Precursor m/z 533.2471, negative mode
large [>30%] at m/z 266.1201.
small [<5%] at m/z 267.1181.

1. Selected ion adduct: [2M-H]-
2. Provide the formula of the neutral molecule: C14H18FNO3
3. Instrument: Bruker timsTOF Pro 2
4. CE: 20 eV
5. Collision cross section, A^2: 225.3
